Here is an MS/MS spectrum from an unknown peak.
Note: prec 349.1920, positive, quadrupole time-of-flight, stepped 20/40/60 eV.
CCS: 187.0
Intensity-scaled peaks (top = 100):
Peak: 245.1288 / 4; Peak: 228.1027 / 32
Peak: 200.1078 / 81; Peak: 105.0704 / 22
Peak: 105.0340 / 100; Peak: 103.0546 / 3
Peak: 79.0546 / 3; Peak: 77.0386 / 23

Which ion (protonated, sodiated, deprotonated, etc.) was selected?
[M+H]+
From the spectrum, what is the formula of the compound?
C22H24N2O2
Structural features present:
amide, benzene ring, piperidine, pyrrolidine
Candidate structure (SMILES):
CC(NC(=O)C1C2CCC(C2)N1C(=O)c1ccccc1)c1ccccc1
